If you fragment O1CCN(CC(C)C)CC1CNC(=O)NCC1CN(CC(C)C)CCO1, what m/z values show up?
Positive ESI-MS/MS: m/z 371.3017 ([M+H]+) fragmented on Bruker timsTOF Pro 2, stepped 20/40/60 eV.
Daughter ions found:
98.0603 10 C5H8NO+;
100.0756 3 C5H10NO+;
130.1228 3 C7H16NO+;
143.0817 13 C6H11N2O2+;
154.1230 6 C9H16NO+;
156.1386 9 C9H18NO+;
173.1653 17 C9H21N2O+;
199.1447 100 C10H19N2O2+;
371.3025 35 C19H39N4O3+
Collision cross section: 198.5
